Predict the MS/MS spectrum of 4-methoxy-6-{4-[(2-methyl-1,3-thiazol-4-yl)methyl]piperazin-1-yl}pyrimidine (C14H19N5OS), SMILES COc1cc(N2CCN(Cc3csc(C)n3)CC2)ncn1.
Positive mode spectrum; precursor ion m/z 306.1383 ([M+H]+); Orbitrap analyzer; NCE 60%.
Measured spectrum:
112.0213;1.00 C5H6NS+
70.9947;0.86
111.0550;0.68 C5H7N2O+
152.0817;0.38 C7H10N3O+
44.9792;0.08
137.0708;0.06 C7H9N2O+
109.0758;0.05
178.0977;0.05 C9H12N3O+
130.0320;0.03
42.0336;0.03 C2H4N+
70.0284;0.03
138.0661;0.03 C6H8N3O+
